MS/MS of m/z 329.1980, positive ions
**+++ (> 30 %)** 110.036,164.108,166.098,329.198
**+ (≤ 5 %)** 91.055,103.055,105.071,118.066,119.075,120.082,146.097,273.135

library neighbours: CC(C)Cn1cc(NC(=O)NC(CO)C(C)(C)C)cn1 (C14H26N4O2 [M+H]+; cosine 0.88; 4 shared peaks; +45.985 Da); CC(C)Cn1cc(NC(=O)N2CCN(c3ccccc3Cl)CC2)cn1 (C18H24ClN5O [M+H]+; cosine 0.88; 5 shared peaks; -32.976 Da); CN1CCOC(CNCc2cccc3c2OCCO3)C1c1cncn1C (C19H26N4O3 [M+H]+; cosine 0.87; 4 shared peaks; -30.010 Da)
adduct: [M+H]+
neutral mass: 328.1899
formula: C18H24N4O2
smiles: CC(C)Cn1cc(NC(=O)N2CCOC(c3ccccc3)C2)cn1
instrument: Bruker timsTOF Pro 2
collision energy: 20/40/60 eV combined
ccs: 190.8
